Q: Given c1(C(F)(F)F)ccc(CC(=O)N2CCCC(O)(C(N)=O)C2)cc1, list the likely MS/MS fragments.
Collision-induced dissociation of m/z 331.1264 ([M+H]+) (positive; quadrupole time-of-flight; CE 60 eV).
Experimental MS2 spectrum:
159.042 100 C8H6F3+
100.077 46 C5H10NO+
109.046 43
82.066 10 C5H8N+
110.061 6
139.036 6
119.030 5
84.082 5 C5H10N+
116.071 3 C5H10NO2+
98.061 2 C5H8NO+
